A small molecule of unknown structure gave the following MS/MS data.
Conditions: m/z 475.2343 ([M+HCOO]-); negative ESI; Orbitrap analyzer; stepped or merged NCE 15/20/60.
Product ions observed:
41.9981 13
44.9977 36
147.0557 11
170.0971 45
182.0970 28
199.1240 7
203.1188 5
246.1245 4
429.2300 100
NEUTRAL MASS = 430.2369
FORMULA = C26H30N4O2
GROUPS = amide; aniline nitrogen; benzene ring; indole; piperidine
SMILES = NC(=O)C1CCCN(c2ccc(C(=O)N3CCC(c4cc5ccccc5[nH]4)CC3)cc2)C1
